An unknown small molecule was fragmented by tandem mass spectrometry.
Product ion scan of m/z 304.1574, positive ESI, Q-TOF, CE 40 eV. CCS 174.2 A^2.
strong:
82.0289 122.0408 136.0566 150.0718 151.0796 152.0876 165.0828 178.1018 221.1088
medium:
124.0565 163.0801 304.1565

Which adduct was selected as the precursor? [M+H]+. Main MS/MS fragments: 221.1088 C12H14FN2O+, 165.0828 C9H10FN2+, 152.0876 C9H11FN+. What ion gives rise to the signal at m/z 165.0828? C9H10FN2+. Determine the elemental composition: C15H18FN5O. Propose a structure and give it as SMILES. CC1CN(c2cccc(F)c2)CCN1C(=O)c1cnnn1C.
